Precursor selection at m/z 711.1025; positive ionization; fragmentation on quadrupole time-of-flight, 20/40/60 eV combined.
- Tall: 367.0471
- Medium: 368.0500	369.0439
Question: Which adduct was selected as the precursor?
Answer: [2M+Na]+
Question: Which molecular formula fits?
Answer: C17H13ClN2O4
Question: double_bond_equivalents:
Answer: 12
